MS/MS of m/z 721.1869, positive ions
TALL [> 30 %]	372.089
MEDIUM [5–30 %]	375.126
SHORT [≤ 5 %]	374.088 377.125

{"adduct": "[2M+Na]+", "neutral_mass": "349.0984", "formula": "C17H19NO5S", "instrument": "Bruker timsTOF Pro 2", "collision_energy": "stepped 20/40/60 eV", "ccs": "258.6"}
